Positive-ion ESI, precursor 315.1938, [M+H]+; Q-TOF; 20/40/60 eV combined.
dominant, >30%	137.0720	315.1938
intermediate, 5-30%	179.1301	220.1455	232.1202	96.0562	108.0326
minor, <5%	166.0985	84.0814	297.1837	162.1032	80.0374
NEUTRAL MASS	314.1855
PRECURSOR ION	C16H23N6O+
FRAGMENTS	220.1455 C12H18N3O+, 179.1301 C9H15N4+, 137.0720 C7H9N2O+
DIAGNOSTIC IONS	84.0814 = tetrahydropyridinium (piperidine type)
FORMULA	C16H22N6O
RDBE	9
GROUPS	amide, aniline nitrogen, piperidine, pyrazole
SMILES	C1CN(C(=O)c2cc(CCC)n[nH]2)CCC1Nc1cccnn1
